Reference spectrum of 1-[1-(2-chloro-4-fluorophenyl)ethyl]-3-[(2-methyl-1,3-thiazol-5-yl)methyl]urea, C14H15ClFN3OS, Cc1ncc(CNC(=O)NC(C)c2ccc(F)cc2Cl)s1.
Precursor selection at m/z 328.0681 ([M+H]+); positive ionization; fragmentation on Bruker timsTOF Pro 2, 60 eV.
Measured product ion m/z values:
70.9955 (0.13); 72.0034 (0.07); 86.0062 (0.07) C3H4NS+; 88.0219 (0.06); 100.0221 (0.27) C4H6NS+; 101.0391 (0.19) C8H5+; 112.0222 (0.25); 113.0301 (1.00); 121.0449 (0.09) C8H6F+; 137.0162 (0.06)
155.0281 (0.62) C6H7N2OS+
CCS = 173.9
